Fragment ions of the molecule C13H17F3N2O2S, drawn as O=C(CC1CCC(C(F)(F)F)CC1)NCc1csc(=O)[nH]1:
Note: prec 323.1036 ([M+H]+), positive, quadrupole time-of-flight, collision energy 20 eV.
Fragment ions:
323.104 86 C13H18F3N2O2S+
210.111 32
193.085 11
165.089 6 C8H12F3+
145.083 4 C8H11F2+
131.028 100
114.002 45
CCS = 165.7
